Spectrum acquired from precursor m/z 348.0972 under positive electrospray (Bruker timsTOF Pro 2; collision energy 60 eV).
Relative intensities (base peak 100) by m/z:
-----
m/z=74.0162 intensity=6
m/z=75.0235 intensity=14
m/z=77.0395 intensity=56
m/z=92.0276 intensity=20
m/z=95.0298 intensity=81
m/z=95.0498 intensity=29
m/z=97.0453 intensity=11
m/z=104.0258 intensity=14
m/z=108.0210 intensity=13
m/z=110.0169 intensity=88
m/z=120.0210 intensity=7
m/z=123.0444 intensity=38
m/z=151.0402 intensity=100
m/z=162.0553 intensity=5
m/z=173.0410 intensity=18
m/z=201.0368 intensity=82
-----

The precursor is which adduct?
[M+H]+
From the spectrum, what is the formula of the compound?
C14H13F4N3O3
What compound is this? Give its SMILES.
COc1ccc(C(=O)Nc2cnn(CC(F)F)c2)cc1OC(F)F
